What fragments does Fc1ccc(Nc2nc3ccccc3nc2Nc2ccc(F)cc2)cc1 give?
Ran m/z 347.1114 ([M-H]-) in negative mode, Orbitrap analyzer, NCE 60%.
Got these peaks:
mass/charge  intensity    Ion
======================================
110.041      28           C6H5FN-
131.048      6
132.056      9
142.040      3            C8H4N3-
202.047      4
204.062      7
206.071      2
224.062      3
226.078      100
236.062      18           C14H7FN3-
320.099      2
347.110      4            C20H13F2N4-
